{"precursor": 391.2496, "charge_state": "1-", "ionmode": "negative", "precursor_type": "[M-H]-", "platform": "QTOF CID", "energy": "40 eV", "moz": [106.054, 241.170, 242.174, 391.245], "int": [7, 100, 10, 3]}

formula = C24H32N4O
smiles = Cc1nn(C)c(C)c1CC(=O)Nc1ccccc1NC12CC3CC(CC(C3)C1)C2
